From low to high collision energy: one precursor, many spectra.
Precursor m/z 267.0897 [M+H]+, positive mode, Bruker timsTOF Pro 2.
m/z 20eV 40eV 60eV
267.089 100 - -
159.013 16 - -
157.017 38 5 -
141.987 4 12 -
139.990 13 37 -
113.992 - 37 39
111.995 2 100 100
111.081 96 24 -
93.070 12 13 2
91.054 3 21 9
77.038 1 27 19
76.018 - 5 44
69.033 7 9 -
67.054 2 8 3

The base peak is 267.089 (C13H16ClN2O2+) when the collision energy is low and 111.995 (C5H3ClN+) when it is high.
Question: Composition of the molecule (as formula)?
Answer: C13H15ClN2O2
Question: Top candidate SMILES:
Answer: O=C(NC1CC2OCCCC12)c1ccc(Cl)cn1
